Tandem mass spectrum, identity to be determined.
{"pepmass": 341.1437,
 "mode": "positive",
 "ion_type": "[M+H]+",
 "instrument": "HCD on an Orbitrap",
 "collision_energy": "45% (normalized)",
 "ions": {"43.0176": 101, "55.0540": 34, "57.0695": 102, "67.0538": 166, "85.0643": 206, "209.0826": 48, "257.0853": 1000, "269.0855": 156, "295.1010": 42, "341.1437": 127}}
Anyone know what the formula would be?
C18H20N4OS
Top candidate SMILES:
c1(NCC2CCCO2)nc(SC)nc(-c2ccc(C)cc2)c1C#N
